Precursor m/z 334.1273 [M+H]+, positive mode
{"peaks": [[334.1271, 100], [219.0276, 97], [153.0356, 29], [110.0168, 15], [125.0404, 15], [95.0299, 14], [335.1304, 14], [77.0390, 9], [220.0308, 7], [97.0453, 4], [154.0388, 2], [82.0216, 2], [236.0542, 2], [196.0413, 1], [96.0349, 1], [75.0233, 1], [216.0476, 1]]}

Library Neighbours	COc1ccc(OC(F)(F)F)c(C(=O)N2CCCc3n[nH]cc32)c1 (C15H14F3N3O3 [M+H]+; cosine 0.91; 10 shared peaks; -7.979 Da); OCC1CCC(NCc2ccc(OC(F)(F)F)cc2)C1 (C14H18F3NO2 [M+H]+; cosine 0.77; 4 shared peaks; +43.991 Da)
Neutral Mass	333.1188
Formula	C15H18F3NO4
Fragments	219.0276 C9H6F3O3+, 77.0390 C6H5+
Diagnostic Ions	77.0390 = phenyl
Smiles	COc1ccc(OC(F)(F)F)c(C(=O)NCC2CCCOC2)c1
Instrument	Bruker timsTOF Pro 2
Collision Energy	20/40/60 eV combined
Ccs	168.7
